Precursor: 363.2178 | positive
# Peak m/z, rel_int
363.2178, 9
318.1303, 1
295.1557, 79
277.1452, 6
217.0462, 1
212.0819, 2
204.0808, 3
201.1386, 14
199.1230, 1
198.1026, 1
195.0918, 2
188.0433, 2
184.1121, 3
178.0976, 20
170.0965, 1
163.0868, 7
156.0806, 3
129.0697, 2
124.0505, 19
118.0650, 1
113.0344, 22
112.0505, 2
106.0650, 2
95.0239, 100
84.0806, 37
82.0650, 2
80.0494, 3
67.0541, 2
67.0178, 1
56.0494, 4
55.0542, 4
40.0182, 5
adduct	[M+H]+
candidate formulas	C22H26N4O (-0.4 ppm), C22H34S2 (+0.9 ppm), C14H30N6O3S (+1.4 ppm), C9H25F3N10O2 (-2.4 ppm); 19 CHNOPSFCl formulas within 5 ppm
formula	C22H26N4O
fragments	295.1557 C17H19N4O+, 95.0239 C4H3N2O+, 84.0806 C5H10N+
diagnostic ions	84.0806 = tetrahydropyridinium (piperidine type)
smiles	O=C(c1ccnn1C1CCCC1)N1CCC(c2c[nH]c3ccccc23)CC1
instrument	Orbitrap ID-X, MSn scans merged into one pseudo-MS2
collision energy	NCE 20/30/40/60 merged
